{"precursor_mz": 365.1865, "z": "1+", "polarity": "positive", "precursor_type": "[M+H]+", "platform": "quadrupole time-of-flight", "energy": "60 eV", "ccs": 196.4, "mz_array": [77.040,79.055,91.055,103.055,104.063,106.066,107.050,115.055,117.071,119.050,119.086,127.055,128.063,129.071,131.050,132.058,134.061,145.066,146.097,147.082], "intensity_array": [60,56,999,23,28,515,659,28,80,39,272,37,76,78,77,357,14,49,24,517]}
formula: C22H24N2O3
smiles: O=C(Cc1ccc(NC(=O)C2CC2)cc1)NC1CCCOc2ccccc21
name: N-(4-{[(2,3,4,5-tetrahydro-1-benzoxepin-5-yl)carbamoyl]methyl}phenyl)cyclopropanecarboxamide
